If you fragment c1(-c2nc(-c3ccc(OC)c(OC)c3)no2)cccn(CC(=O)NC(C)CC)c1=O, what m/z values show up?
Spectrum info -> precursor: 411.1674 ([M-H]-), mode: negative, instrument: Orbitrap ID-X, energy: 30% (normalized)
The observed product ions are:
41.9980 ... 60% <CNO->;
94.0291 ... 35%;
160.0373 ... 14%;
312.0983 ... 100% <C16H14N3O4->
